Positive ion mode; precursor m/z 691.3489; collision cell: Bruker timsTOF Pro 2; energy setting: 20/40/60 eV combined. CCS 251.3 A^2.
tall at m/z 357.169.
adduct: [2M+Na]+
neutral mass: 334.1794
formula: C20H22N4O
precursor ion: C40H44N8NaO2+
fragments: 357.169 C20H22N4NaO+
